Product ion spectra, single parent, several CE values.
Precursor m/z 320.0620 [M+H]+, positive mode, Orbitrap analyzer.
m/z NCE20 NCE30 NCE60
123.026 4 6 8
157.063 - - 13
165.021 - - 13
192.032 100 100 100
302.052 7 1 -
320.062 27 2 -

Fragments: 192.032 C9H7ClN3+; 165.021 C8H6ClN2+; 157.063 C9H7N3+
Formula: C15H14ClN3OS
Smiles: OC(CCNc1ncnc2ccc(Cl)cc12)c1ccsc1
